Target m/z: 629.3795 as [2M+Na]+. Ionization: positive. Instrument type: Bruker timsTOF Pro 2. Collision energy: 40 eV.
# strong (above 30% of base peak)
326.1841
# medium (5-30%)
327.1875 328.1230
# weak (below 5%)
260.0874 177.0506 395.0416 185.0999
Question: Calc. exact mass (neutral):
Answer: 303.1947
Question: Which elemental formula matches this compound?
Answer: C17H25N3O2
